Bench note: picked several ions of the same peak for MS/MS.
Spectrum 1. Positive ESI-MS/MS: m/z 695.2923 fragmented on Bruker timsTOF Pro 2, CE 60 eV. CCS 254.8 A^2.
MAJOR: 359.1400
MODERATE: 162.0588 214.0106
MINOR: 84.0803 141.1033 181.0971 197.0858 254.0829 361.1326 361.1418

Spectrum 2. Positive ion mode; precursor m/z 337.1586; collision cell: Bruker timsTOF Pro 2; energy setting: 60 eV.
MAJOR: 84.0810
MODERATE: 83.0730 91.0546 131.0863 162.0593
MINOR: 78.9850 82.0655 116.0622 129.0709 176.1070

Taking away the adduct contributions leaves 336.1515 from 695.2923 as [2M+Na]+, 336.1513 from 337.1586 as [M+H]+.
1. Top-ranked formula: C17H24N2O3S
2. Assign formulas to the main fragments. from the [M+H]+ precursor, 162.0593 C6H12NO2S+, 131.0863 C10H11+, 91.0546 C7H7+, 84.0810 C5H10N+, 83.0730 C5H9N+
3. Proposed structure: CS(=O)(=O)N1CCCCC1C(=O)N1CCC(c2ccccc2)C1
4. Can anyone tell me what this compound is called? 1-methanesulfonyl-2-(3-phenylpyrrolidine-1-carbonyl)piperidine
